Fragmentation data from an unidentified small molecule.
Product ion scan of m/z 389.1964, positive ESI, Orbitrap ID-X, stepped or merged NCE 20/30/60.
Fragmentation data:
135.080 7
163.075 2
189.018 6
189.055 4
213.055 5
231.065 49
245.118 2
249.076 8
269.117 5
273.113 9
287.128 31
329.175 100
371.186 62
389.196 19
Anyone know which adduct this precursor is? [M+H]+
What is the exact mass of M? 388.1886
Interpret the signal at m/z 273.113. C16H17O4+
Losses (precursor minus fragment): H2O (water) to 371.186, C2H4O2 (acetic acid) to 329.175
Formula: C22H28O6
From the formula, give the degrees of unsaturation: 9
Which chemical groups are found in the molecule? carboxylic acid, ketone, phenol, benzene ring
Can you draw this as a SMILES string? CCCC(CC(=O)O)c1c(O)c2c(c3c1OC(C)(C)C=C3)OC(C)C(C)C2=O
Exam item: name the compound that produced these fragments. Calolongic acid
